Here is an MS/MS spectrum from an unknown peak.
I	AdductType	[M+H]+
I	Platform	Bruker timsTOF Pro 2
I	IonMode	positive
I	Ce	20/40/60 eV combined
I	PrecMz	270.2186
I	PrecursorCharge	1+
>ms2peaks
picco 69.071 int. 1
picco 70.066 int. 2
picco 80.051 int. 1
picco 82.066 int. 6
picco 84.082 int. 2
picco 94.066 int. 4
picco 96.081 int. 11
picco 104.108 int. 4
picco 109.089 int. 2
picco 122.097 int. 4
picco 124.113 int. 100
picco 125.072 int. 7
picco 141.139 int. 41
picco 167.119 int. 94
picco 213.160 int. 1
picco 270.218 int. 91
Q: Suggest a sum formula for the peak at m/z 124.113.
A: C8H14N+
Q: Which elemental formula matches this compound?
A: C14H27N3O2
Q: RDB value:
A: 3
Q: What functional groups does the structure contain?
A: alcohol, tertiary amine, urea, piperidine
Q: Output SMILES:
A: C=CCN1CCC(NC(=O)NC(CO)C(C)C)CC1
